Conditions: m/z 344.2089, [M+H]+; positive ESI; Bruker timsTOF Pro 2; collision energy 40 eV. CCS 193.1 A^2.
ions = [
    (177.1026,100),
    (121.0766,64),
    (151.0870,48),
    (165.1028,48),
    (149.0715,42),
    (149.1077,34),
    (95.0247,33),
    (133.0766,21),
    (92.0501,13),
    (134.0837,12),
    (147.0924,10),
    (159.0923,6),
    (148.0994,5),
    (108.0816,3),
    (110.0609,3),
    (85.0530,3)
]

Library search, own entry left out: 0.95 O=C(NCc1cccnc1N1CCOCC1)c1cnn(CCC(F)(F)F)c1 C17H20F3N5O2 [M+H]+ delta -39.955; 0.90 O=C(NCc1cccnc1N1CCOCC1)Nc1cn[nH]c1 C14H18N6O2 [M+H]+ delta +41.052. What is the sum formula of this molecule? C18H25N5O2. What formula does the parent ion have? C18H26N5O2+. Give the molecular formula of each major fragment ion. 177.1026 C10H13N2O+, 151.0870 C8H11N2O+, 121.0766 C7H9N2+. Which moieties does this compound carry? amide, pyridine, morpholine, pyrazole. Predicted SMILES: CC(C)Cn1cc(C(=O)NCc2cccnc2N2CCOCC2)cn1. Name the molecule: 1-(2-methylpropyl)-N-{[2-(morpholin-4-yl)pyridin-3-yl]methyl}-1H-pyrazole-4-carboxamide.
